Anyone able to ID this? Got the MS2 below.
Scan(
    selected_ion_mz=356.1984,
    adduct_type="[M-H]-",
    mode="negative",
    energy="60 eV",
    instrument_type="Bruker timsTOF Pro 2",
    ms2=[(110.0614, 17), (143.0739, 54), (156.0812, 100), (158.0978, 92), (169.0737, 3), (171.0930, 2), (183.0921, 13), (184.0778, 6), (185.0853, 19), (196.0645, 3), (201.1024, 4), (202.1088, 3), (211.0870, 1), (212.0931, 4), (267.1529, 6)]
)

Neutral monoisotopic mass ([M-H]-): 356.1984 + 1.0073 = 357.2057 Da
Taking C20H27N3O3 from the 39 candidates at 10 ppm (+1.2 ppm error, RDBE 9).
Here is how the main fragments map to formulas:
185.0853 C12H11NO-, loss of C8H15N2O2
158.0978 C11H12N-, loss of C9H14N2O3
156.0812 C11H10N-, loss of C9H16N2O3
143.0739 C10H9N-, loss of C10H17N2O3
110.0614 C6H8NO-, loss of C14H18N2O2
Our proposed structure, N(C(=O)Cc1c[nH]c2c(CC)cccc12)C(CC(N)=O)C1CCOCC1, matches the formula C20H27N3O3.
